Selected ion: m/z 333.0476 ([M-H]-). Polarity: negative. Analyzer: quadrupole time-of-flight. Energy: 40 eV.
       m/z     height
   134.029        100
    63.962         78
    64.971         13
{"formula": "C13H16ClFN2O3S", "smiles": "O=C(NCCc1c(F)cccc1Cl)N1CCS(=O)(=O)CC1"}
